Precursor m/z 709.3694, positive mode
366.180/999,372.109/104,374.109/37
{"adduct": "[2M+Na]+", "formula": "C19H25N3O3", "fragments": "366.180 C19H25N3NaO3+", "rdbe": "9", "instrument": "Bruker timsTOF Pro 2", "collision_energy": "20/40/60 eV combined", "ccs": "255.3"}
